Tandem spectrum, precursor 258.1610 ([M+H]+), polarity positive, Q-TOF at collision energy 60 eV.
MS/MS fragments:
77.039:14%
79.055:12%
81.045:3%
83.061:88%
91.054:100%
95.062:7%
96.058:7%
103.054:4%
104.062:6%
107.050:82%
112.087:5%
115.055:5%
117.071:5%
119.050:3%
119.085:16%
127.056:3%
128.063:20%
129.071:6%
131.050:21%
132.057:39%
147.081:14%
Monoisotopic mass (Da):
257.1528
Which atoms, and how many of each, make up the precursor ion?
C15H20N3O+
Major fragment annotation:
147.081 C10H11O+, 131.050 C9H7O+, 128.063 C10H8+, 119.085 C9H11+, 107.050 C7H7O+, 91.054 C7H7+, 83.061 C4H7N2+, 77.039 C6H5+
Give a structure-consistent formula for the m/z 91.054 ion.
C7H7+
The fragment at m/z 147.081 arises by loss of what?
C5H9N3
Signature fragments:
91.054 = benzyl/tropylium, 77.039 = phenyl
Write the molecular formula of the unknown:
C15H19N3O
Note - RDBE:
8
Substructure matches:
secondary amine; benzene ring; imidazole
Candidate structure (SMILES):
C1CCOc2ccccc2C1NCc1cncn1C
